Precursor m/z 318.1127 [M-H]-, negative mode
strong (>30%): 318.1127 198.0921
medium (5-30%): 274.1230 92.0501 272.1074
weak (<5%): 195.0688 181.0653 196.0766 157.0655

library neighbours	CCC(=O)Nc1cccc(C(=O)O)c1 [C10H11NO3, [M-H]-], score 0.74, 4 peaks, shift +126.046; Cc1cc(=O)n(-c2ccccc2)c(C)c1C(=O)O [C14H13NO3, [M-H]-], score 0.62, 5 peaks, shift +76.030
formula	C20H17NO3
name	5-acetyl-4-hydroxy-6-(4-methylphenyl)-1-phenyl-2(1H)-pyridinone
smiles	c1(-n2c(-c3ccc(C)cc3)c(C(C)=O)c(O)cc2=O)ccccc1
instrument	Orbitrap ID-X
collision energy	NCE 20/45/60 merged
